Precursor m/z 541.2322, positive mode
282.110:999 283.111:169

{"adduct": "[2M+Na]+", "formula": "C15H17NO3", "fragments": "282.110 C15H17NNaO3+", "instrument": "Bruker timsTOF Pro 2", "collision_energy": "60 eV", "ccs": "225.5"}
